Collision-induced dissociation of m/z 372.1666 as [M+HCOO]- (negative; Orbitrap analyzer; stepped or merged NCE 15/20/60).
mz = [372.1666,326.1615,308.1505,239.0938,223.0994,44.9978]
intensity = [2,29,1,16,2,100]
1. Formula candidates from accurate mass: C12H22ClN9 (-0.8 ppm), C14H27F2NO3S (+1.3 ppm), C14H25ClF3N3 (-1.6 ppm), C11H26ClN5O4 (+3.3 ppm), C17H21N5O2 (-3.4 ppm); 15 CHNOPSFCl formulas within 5 ppm
2. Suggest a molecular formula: C17H21N5O2
3. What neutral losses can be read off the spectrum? CH2O2 (formic acid from the adduct) to 326.1615
4. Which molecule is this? 2-[(2-HYDROXYETHYL)[5-METHYL-2-(3-METHYLPHENYL)-[1,2,4]TRIAZOLO[1,5-A]PYRIMIDIN-7-YL]AMINO]ETHAN-1-OL
5. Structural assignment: Cc1cccc(-c2nc3nc(C)cc(N(CCO)CCO)n3n2)c1
